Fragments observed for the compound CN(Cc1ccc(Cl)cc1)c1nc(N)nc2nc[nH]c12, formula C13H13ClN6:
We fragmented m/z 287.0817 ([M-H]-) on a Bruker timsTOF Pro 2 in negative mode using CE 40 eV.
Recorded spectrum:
#mass/charge	Int. (%)	ion
105.021	10
107.037	27
132.030	100	C5H2N5-
132.034	34
162.067	28	C6H6N6-
162.069	9
231.044	7
236.081	42	C12H8N6-
257.049	18	C12H8ClN5-
287.081	8	C13H12ClN6-
CCS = 168.5
